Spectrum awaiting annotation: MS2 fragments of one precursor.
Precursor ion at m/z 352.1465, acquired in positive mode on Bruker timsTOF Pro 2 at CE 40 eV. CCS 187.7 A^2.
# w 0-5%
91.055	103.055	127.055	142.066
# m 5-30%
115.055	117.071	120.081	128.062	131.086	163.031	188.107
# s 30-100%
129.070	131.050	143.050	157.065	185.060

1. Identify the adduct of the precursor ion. [M+H]+
2. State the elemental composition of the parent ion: C20H19FN3O2+
3. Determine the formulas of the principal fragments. 188.107 C12H14NO+; 163.031 C8H4FN2O+; 157.065 C11H9O+; 143.050 C10H7O+; 129.070 C10H9+; 127.055 C10H7+; 120.081 C8H10N+
4. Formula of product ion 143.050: C10H7O+
5. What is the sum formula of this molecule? C20H18FN3O2
6. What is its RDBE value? 13
7. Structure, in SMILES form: CN1C(=O)CCC(c2nc(-c3ccc(F)cc3)no2)C1c1ccccc1
